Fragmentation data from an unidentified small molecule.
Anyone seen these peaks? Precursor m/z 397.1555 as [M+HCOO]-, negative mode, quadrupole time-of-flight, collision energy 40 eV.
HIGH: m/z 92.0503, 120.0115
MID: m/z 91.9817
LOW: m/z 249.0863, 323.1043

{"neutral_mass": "352.1569", "precursor_ion": "C17H25N4O5S-", "fragments": "120.0115 C3H6NO2S-; 92.0503 C6H6N-; 91.9817 CH2NO2S-", "formula": "C16H24N4O3S", "rdbe": "7", "groups": "sulfonamide, urea, pyridine, piperidine", "smiles": "O=C(NCCc1ccncc1)N1CCCC(N2CCCS2(=O)=O)C1"}
